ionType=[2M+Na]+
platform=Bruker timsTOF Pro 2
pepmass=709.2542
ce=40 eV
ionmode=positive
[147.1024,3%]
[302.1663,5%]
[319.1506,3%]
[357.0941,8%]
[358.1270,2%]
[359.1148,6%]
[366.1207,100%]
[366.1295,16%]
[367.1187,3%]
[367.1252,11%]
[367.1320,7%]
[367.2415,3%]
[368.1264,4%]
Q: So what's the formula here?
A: C18H18FN3O3
Q: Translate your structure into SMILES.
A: O=C(CN1CCCC1=O)Nc1ccc(=O)n(Cc2cccc(F)c2)c1
Q: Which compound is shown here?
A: N-{1-[(3-fluorophenyl)methyl]-6-oxo-1,6-dihydropyridin-3-yl}-2-(2-oxopyrrolidin-1-yl)acetamide
